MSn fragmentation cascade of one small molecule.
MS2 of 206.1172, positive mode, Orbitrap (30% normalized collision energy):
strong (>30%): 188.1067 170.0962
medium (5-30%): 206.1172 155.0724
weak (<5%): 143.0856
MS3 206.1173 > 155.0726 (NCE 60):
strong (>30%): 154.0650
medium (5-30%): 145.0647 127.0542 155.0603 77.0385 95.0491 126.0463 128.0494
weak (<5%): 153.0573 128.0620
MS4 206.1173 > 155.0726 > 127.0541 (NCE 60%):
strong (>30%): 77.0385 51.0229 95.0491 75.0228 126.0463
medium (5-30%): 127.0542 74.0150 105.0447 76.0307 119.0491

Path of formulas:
C12H16NO2+ -(CH7O2)-> C11H9N+ -(CH2N)-> C10H7+
adduct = [M+H]+
formula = C12H15NO2
smiles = Cc1ccc(N2CCCC2)c(C(=O)O)c1
